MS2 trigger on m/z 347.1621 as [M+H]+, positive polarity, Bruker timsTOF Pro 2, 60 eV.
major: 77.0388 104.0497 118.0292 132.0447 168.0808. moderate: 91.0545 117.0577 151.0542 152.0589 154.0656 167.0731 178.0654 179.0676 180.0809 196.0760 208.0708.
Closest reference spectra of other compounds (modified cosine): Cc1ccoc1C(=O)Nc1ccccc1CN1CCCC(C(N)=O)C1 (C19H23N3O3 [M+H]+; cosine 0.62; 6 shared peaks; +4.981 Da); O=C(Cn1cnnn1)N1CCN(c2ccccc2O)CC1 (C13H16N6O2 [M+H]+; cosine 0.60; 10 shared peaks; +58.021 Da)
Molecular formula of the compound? C19H18N6O
Interpreted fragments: 132.0447 C8H6NO+; 118.0292 C7H4NO+; 117.0577 C8H7N+; 104.0497 C7H6N+; 77.0388 C6H5+
Which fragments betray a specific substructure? 91.0545 = benzyl/tropylium, 77.0388 = phenyl
Any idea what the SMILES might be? CCn1nnc2cc(C(=O)Nc3cccc(Cn4ccnc4)c3)ccc21
